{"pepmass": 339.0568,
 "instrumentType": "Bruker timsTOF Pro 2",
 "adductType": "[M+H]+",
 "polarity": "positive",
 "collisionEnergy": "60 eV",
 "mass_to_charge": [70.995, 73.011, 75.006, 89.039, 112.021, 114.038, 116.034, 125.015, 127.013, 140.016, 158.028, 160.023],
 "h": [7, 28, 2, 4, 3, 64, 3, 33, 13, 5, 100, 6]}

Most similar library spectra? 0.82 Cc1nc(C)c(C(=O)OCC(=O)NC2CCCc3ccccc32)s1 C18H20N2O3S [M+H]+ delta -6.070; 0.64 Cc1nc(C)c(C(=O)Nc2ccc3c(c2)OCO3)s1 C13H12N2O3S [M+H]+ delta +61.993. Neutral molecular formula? C15H15ClN2O3S. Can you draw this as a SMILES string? c1(C)nc(C)sc1C(=O)OCC(=O)NCc1ccccc1Cl.
